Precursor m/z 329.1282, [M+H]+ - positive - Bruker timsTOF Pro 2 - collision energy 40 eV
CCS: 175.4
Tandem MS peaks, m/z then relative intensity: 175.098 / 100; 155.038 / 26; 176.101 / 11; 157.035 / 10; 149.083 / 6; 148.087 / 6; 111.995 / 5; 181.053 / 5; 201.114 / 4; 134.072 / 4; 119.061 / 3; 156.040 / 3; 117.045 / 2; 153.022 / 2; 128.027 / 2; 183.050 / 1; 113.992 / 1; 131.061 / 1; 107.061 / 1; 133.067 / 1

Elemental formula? C16H17ClN6
Write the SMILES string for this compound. Cc1nnc(N2CCN(c3ccc(Cl)cn3)CC2)c(C#N)c1C
